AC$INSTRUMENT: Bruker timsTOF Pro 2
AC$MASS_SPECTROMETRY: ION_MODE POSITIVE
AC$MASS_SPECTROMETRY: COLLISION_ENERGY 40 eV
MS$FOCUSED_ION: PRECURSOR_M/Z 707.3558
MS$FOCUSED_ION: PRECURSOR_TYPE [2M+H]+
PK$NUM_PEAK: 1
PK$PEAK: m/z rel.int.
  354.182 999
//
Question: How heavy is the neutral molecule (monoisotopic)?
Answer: 353.1739
Question: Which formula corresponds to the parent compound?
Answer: C20H23N3O3
Question: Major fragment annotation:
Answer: 354.182 C20H24N3O3+
